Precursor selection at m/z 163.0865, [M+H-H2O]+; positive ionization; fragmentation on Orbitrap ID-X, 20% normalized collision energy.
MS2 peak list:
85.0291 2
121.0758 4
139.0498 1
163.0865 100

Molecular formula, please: C9H12N2O2
Which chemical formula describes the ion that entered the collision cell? C9H11N2O+
Interpreted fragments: 121.0758 C7H9N2+
Assigned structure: CC1CCCc2ncc(C(=O)O)n21
